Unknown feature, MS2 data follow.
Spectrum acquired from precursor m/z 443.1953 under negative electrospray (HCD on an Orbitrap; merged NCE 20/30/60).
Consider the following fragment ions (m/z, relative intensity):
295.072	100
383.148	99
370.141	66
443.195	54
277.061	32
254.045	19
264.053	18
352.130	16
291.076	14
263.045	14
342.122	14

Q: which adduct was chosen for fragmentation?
[M-H]-
Suggest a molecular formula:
C22H28N4O6
What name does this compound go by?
mitoxantrone
Output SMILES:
c12c(O)ccc(O)c1C(=O)c1c(NCCNCCO)ccc(NCCNCCO)c1C2=O
